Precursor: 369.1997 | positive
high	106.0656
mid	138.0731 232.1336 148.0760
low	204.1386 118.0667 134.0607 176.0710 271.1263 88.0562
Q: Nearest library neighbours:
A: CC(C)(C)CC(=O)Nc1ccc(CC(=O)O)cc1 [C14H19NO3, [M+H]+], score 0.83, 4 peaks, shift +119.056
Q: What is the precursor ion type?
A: [M+H]+
Q: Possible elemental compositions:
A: C20H30FO3P (+2.1 ppm), C19H26F2N2O3 (+3.5 ppm), C18H28N2O6 (-6.3 ppm), C18H34ClFO2S (-7.6 ppm); 53 CHNOPSFCl formulas within 10 ppm
Q: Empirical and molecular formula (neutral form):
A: C19H26F2N2O3
Q: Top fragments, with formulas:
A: 232.1336 C14H18NO2+; 138.0731 C5H10F2NO+; 106.0656 C7H8N+
Q: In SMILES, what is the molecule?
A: CC(C)(C)CC(=O)Nc1ccc(CC(=O)N2CCOCC(F)(F)C2)cc1
Q: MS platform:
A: Bruker timsTOF Pro 2
Q: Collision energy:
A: 40 eV
Q: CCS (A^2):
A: 197.1
